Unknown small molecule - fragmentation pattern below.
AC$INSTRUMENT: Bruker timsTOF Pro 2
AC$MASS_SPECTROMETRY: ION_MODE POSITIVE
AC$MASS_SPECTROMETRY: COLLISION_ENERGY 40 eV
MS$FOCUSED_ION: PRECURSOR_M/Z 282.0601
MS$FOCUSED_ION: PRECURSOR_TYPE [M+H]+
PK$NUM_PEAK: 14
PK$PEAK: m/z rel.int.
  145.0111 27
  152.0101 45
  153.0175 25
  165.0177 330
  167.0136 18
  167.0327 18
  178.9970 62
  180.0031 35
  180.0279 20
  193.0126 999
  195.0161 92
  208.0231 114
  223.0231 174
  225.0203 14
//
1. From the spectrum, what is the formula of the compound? C13H12FNO3S
2. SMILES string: COC(=O)c1sc2cccc(F)c2c1CNC(C)=O
3. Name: methyl 3-(acetamidomethyl)-4-fluoro-1-benzothiophene-2-carboxylate
